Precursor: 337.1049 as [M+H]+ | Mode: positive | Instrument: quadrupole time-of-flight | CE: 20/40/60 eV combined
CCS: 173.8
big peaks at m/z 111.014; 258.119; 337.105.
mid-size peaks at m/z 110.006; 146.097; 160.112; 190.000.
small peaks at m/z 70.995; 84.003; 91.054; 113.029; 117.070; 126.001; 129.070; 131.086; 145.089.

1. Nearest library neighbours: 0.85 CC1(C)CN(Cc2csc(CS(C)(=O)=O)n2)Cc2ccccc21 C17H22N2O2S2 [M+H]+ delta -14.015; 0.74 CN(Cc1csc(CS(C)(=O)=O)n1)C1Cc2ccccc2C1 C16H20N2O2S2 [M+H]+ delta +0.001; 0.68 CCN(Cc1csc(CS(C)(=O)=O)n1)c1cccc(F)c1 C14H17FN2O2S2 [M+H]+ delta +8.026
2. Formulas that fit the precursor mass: C11H15F3N6OS (-1.2 ppm), C12H17FN2O8 (+2.2 ppm), C16H20N2O2S2 (+3.0 ppm), C20H16O5 (-6.4 ppm); 92 CHNOPSFCl formulas within 10 ppm
3. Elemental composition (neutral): C16H20N2O2S2
4. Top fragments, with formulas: 258.119 C15H18N2S+, 160.112 C11H14N+, 146.097 C10H12N+, 111.014 C5H5NS+, 110.006 C5H4NS+
5. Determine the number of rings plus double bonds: 8
6. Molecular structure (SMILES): CS(=O)(=O)Cc1nc(CN2CCc3ccccc3CC2)cs1
